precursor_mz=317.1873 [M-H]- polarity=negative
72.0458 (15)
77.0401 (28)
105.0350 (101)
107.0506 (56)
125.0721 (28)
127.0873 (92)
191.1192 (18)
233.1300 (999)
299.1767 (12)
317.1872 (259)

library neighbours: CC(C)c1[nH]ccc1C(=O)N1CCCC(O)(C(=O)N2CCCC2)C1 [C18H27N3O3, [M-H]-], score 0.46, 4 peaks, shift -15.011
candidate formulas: C18H26N2O3 (+0.7 ppm), C13H26F4N2O2 (+4.8 ppm), C18H26F4 (-7.8 ppm); 17 CHNOPSFCl formulas within 10 ppm
formula: C18H26N2O3
fragments: 233.1300 C13H17N2O2-; 127.0873 C6H11N2O-; 107.0506 C7H7O-; 105.0350 C7H5O-
smiles: CC(O)(CC(=O)N1CCN(Cc2ccc(O)cc2)CC1)C1CC1
name: 3-cyclopropyl-3-hydroxy-1-{4-[(4-hydroxyphenyl)methyl]piperazin-1-yl}butan-1-one
instrument: Bruker timsTOF Pro 2
collision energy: 20/40/60 eV combined
ccs: 192.0
